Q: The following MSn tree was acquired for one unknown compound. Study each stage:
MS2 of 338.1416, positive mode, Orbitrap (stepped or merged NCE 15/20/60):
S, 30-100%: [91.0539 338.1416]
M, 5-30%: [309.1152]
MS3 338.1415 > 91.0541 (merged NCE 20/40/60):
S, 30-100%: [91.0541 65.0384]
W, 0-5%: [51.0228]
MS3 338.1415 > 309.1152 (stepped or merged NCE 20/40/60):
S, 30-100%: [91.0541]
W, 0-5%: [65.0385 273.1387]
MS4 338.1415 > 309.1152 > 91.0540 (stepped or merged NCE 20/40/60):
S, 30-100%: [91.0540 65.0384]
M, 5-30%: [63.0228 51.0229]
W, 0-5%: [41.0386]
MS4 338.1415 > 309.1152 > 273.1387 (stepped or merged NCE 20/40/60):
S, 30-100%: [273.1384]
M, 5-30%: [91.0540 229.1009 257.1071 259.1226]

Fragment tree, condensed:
C20H21ClN3+ -(C13H14ClN3)-> C7H7+
C20H21ClN3+ -(CH3N)-> C19H18ClN2+ -(C12H11ClN2)-> C7H7+
C20H21ClN3+ -(CH3N)-> C19H18ClN2+ -(ClH)-> C19H17N2+
1. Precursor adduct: [M+H]+
2. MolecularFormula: C20H20ClN3
3. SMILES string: Clc1ccc(-c2nn(Cc3ccccc3)c3c2CCNCC3)cc1
